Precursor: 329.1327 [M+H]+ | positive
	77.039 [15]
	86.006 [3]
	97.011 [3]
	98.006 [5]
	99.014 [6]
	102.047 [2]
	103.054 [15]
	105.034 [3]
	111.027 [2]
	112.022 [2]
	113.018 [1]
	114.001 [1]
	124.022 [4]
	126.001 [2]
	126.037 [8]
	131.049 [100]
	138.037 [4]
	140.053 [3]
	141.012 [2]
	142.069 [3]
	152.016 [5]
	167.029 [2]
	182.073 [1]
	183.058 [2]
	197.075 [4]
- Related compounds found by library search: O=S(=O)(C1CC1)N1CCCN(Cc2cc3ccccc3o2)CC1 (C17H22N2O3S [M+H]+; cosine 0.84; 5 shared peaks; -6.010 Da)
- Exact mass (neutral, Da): 328.1245
- Anyone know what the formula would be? C18H20N2O2S
- From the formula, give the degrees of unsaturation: 10
- Write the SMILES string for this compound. C(c1cc2ccccc2o1)N(C)C(=O)c1scnc1C(C)(C)C
- Common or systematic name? N-[(1-benzofuran-2-yl)methyl]-4-tert-butyl-N-methyl-1,3-thiazole-5-carboxamide
- Instrument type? Bruker timsTOF Pro 2
- Collision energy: 60 eV
- Collision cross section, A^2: 179.1
